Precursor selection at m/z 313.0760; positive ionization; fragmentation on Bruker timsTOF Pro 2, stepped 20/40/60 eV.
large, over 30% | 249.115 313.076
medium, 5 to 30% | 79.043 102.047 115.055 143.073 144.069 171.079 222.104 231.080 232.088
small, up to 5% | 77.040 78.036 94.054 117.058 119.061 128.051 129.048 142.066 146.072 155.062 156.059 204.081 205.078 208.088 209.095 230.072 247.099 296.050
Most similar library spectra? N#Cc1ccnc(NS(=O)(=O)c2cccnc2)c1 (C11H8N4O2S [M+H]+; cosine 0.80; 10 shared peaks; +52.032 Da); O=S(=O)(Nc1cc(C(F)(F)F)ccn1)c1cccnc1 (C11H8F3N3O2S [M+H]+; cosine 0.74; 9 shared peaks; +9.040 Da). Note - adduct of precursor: [M+H]+. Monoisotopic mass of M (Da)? 312.0681. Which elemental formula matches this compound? C15H12N4O2S. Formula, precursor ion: C15H13N4O2S+. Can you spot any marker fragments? 77.040 = phenyl. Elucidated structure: O=S(=O)(Nc1ccc(-c2ccccc2)nn1)c1cccnc1.
